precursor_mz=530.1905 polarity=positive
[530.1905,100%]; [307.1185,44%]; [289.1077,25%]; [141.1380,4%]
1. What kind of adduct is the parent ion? [M+H]+
2. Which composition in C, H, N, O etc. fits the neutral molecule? C28H22F3N7O
3. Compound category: Benzene and substituted derivatives / Anilides
4. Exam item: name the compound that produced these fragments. Nilotinib
5. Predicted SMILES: Cc1cn(-c2cc(NC(=O)c3ccc(C)c(Nc4nccc(-c5cccnc5)n4)c3)cc(C(F)(F)F)c2)cn1
6. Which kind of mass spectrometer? Orbitrap ID-X
7. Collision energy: NCE 20%
